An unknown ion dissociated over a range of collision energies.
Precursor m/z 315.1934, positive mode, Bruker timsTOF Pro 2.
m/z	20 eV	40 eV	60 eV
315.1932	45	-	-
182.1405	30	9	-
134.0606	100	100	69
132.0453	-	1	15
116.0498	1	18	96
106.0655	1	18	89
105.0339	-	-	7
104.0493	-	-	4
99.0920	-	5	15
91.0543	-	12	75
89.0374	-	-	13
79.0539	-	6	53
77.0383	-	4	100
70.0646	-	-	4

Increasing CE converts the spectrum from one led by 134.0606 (C8H8NO+) to one led by 77.0383 (C6H5+).
adduct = [M+H]+
formula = C16H22N6O
name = N-methyl-2-{4-[(5-methyl-1H-1,2,4-triazol-3-yl)methyl]piperazine-1-carbonyl}aniline
smiles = CNc1ccccc1C(=O)N1CCN(Cc2n[nH]c(C)n2)CC1
